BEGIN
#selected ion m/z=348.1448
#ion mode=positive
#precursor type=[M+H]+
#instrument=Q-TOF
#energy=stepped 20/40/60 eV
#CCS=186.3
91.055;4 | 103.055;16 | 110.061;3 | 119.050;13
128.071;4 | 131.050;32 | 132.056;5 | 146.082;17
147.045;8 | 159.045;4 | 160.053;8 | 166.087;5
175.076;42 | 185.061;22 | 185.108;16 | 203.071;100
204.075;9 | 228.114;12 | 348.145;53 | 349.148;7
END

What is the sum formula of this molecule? C18H21NO6
Proposed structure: O=C(C1CC1c1ccc2c(c1)OCCO2)N1CCC(O)(C(=O)O)CC1
